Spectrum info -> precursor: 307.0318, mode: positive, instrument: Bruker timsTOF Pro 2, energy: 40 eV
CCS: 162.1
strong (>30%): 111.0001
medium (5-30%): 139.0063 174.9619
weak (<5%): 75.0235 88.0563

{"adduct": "[M+H]+", "neutral_mass": "306.0241", "formula": "C11H12ClFN2O3S", "groups": "amide, sulfonamide, benzene ring, pyrrolidine, aryl chloride", "smiles": "NC(=O)C1CC(F)CN1S(=O)(=O)c1cccc(Cl)c1", "name": "(2S,4R)-1-(3-chlorobenzenesulfonyl)-4-fluoropyrrolidine-2-carboxamide"}
